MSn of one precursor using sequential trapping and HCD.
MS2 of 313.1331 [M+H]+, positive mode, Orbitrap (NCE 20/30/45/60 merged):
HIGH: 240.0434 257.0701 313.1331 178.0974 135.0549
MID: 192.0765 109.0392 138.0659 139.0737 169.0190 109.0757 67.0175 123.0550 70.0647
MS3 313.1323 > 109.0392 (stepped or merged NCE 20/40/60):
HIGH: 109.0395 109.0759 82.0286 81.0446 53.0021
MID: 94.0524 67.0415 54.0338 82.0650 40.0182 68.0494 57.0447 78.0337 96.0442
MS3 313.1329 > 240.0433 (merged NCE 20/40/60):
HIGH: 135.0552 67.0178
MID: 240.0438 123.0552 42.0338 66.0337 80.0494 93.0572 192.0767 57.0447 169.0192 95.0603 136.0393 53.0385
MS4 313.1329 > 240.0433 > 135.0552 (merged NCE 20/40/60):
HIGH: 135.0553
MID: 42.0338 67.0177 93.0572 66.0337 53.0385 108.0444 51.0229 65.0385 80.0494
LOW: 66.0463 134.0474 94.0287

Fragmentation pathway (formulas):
C13H21N4O3S+ -(C4H11N)-> C9H10N3O3S+
formula: C13H20N4O3S
smiles: CCC(C)NS(=O)(=O)c1c(C)[nH]c(C)c1-c1nnc(C)o1
name: N-(BUTAN-2-YL)-2,5-DIMETHYL-4-(5-METHYL-1,3,4-OXADIAZOL-2-YL)-1H-PYRROLE-3-SULFONAMIDE
